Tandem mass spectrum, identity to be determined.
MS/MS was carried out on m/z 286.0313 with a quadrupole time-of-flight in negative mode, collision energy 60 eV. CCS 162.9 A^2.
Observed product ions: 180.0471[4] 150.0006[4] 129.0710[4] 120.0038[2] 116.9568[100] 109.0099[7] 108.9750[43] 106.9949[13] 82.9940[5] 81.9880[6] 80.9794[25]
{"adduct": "[M-H]-", "precursor_ion": "C12H13ClNO3S-", "fragments": "150.0006 C7H4NOS-; 116.9568 C4H2ClS-; 108.9750 C5HOS-; 82.9940 C4H3S-; 81.9880 C4H2S-; 80.9794 C4HS-", "formula": "C12H14ClNO3S", "groups": "carboxylic acid, amide, piperidine, thiophene, aryl chloride", "smiles": "CC1CCC(C(=O)O)N(C(=O)c2sccc2Cl)C1"}
